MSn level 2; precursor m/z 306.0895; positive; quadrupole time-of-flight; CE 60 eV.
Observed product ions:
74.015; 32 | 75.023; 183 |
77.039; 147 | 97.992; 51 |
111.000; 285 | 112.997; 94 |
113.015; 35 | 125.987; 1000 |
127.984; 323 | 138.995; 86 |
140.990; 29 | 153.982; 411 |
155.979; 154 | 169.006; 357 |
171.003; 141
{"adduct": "[M+H]+", "formula": "C16H16ClNO3", "smiles": "COc1cccc(Cl)c1C(=O)Nc1ccc(CCO)cc1"}
